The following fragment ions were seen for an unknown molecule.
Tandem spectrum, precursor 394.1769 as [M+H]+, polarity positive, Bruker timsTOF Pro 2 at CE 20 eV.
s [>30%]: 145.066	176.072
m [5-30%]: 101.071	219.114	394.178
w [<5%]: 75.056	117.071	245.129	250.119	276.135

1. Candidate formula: C22H23N3O4
2. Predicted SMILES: CN(C(=O)NC(C)c1ccc2c(c1)NC(=O)CO2)C(C)c1cc2ccccc2o1
3. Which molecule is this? 3-[1-(1-benzofuran-2-yl)ethyl]-3-methyl-1-[1-(3-oxo-3,4-dihydro-2H-1,4-benzoxazin-6-yl)ethyl]urea
